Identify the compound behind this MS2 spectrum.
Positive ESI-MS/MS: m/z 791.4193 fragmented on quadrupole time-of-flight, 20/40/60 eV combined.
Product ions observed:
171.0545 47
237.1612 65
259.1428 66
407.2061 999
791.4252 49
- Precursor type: [2M+Na]+
- What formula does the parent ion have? C42H56N8NaO6+
- Which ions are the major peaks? 407.2061 C21H28N4NaO3+, 171.0545 C10H7N2O+
- Suggest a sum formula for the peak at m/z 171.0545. C10H7N2O+
- Give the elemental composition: C21H28N4O3
- What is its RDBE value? 10
- Tentative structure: COc1ccc(-c2noc(CCC(=O)N3CCC4(CCNCC4)CC3)n2)cc1
